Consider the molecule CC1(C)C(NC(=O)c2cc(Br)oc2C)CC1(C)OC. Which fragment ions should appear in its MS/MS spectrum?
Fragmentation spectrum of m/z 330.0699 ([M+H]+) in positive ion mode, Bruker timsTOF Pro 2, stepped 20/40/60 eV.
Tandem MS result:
[67.055,32][C5H7+] [77.039,31] [91.055,31][C7H7+] [93.070,76][C7H9+] [95.086,999][C7H11+] [127.113,308][C8H15O+] [186.940,287][C6H4BrO2+] [203.966,49][C6H7BrNO2+] [298.045,69][C13H17BrNO2+] [330.070,972][C14H21BrNO3+]
